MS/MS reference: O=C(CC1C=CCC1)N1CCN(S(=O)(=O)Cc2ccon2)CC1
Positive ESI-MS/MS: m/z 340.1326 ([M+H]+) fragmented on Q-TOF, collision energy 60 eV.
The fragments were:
67.0548:16 77.0390:16 79.0545:34 81.0705:57 82.0289:29 85.0761:100 87.0923:64 138.0919:13
